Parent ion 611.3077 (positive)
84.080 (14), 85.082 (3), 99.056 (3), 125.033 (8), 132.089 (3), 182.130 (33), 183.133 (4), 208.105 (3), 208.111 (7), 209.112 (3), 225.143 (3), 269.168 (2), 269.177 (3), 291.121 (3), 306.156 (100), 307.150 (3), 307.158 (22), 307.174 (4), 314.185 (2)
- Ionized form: [2M+H]+
- Which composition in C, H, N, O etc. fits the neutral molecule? C14H19N5O3
- Fragment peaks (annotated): 306.156 C14H20N5O3+, 182.130 C9H16N3O+, 84.080 C5H10N+
- Which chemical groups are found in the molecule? amide; imidazole; pyrazole
- Structure, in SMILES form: Cn1cc(OC2CCCC2NC(=O)c2c[nH]c(=O)n2C)cn1
- MS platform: Bruker timsTOF Pro 2
- Collision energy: stepped 20/40/60 eV
- Collision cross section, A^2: 237.3
